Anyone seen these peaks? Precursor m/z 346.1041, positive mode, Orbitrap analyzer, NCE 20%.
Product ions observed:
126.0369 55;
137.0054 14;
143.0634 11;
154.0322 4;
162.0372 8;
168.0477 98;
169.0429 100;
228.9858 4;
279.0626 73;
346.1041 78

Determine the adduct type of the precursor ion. [M+H]+. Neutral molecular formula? C17H19N3OS2. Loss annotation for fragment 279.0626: C4H5N. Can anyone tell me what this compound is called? EiM08-39271. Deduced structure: Cc1csc(CCNC(=O)CC(c2ccsc2)n2cccc2)n1.
